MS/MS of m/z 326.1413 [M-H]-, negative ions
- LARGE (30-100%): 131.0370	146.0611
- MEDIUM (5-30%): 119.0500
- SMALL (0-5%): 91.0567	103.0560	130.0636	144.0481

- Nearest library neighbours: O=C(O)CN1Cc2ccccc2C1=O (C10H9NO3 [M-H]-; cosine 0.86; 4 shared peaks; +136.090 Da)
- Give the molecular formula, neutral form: C19H21NO4
- Substructures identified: carboxylic acid, amide, methoxy, benzene ring
- SMILES: COC(C)(C(=O)NCCc1ccc(C(=O)O)cc1)c1ccccc1
- Instrument: Bruker timsTOF Pro 2
- Which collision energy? 40 eV
- Collision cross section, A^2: 263.7
